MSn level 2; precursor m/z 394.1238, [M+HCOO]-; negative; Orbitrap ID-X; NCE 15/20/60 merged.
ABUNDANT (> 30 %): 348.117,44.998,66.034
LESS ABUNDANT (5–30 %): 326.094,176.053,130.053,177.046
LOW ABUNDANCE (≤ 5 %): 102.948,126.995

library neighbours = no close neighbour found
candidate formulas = C9H24FN5O4S2 (+0.6 ppm), C10H24ClN3O8 (+1.2 ppm), C20H19N3OS (+2.0 ppm); 35 CHNOPSFCl formulas within 5 ppm
formula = C20H19N3OS
neutral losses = CH2O2 (formic acid from the adduct) to 348.117
smiles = c1(NC(=O)CC(c2ccsc2)n2cccc2)ccc2c(ccn2C)c1
